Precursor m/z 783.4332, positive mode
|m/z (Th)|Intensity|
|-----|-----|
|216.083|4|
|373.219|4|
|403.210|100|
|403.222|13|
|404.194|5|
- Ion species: [2M+Na]+
- Molecular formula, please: C22H28N4O2
- Instrument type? Bruker timsTOF Pro 2
- Which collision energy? 60 eV
- Collision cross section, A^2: 281.8
